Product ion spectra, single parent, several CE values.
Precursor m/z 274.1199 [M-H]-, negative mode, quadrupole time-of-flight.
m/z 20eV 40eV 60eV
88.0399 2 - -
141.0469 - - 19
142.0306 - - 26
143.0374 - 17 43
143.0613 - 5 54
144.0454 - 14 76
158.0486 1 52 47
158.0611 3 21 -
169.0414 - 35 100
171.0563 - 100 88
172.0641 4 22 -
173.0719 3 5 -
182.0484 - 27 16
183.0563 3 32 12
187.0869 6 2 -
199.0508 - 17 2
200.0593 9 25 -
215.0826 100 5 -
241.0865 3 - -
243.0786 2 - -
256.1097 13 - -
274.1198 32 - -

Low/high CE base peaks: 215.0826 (C12H11N2O2-) / 169.0414 (C10H5N2O-).
Note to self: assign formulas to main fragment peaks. 256.1097 C14H14N3O2-, 215.0826 C12H11N2O2-, 200.0593 C11H8N2O2-, 199.0508 C11H7N2O2-, 183.0563 C11H7N2O-, 182.0484 C11H6N2O-, 172.0641 C10H8N2O-, 171.0563 C10H7N2O-
Which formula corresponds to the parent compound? C14H17N3O3
SMILES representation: CNC(=O)C(O)CNc1ccnc2ccc(OC)cc12
Name: 2-hydroxy-3-[(6-methoxyquinolin-4-yl)amino]-N-methylpropanamide
